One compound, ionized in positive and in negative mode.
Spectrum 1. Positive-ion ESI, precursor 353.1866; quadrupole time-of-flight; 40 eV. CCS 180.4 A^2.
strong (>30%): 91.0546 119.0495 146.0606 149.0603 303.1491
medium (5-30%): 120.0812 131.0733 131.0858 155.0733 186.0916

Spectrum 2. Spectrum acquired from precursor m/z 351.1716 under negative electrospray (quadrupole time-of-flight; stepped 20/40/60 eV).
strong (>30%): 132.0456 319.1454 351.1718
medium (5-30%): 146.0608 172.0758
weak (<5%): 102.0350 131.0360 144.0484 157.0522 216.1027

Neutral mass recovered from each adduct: 352.1793 from 353.1866 as [M+H]+; 352.1789 from 351.1716 as [M-H]-.
1. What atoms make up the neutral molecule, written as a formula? C21H24N2O3
2. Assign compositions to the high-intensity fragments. from the [M-H]- precursor, 319.1454 C20H19N2O2-, 172.0758 C11H10NO-, 157.0522 C10H7NO-, 146.0608 C9H8NO-, 132.0456 C8H6NO-
3. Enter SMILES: COCc1ccccc1C(=O)NCC1CC(=O)N(C)C1c1ccccc1
